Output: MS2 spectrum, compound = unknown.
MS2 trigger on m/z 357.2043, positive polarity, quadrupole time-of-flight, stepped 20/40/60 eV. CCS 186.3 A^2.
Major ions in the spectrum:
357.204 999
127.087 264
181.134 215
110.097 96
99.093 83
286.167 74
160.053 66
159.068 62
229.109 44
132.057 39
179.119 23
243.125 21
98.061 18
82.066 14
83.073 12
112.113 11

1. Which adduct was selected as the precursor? [M+H]+
2. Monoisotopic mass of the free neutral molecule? 356.1961
3. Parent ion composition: C18H25N6O2+
4. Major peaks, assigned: 286.167 C15H20N5O+, 181.134 C10H17N2O+, 127.087 C6H11N2O+, 110.097 C7H12N+, 99.093 C5H11N2+
5. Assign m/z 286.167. C15H20N5O+
6. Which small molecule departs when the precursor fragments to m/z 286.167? C3H5NO
7. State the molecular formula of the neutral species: C18H24N6O2
8. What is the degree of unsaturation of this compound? 10
9. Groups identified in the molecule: amide; lactam; tertiary amine; pyridine; piperidine; imidazole
10. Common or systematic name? 3-methyl-N-[1-(1-methyl-2-oxopyrrolidin-3-yl)piperidin-4-yl]-3H-imidazo[4,5-b]pyridine-7-carboxamide
11. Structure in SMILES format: CN1CCC(N2CCC(NC(=O)c3ccnc4c3ncn4C)CC2)C1=O
